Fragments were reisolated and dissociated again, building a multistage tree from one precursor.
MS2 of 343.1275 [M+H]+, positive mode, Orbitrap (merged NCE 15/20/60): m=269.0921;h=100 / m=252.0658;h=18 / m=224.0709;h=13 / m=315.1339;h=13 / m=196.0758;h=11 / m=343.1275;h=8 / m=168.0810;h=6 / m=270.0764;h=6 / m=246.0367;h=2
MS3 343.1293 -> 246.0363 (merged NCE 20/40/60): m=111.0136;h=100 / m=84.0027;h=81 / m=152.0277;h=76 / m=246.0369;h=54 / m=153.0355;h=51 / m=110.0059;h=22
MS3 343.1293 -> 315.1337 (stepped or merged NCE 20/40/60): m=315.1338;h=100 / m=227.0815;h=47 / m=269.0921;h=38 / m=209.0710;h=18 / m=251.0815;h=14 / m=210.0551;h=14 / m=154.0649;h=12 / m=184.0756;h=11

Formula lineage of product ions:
C18H19N2O5+ -(CO)-> C17H19N2O4+
1. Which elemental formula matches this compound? C18H18N2O5
2. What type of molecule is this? Organoheterocyclic compounds / Indoles and derivatives
3. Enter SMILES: CCOC(=O)C1=C(N)OC(C)=C(C(C)=O)C12C(=O)Nc1ccccc12
4. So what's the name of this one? ethyl 5'-acetyl-2'-amino-6'-methyl-2-oxo-1,2-dihydrospiro[indole-3,4'-pyran]-3'-carboxylate
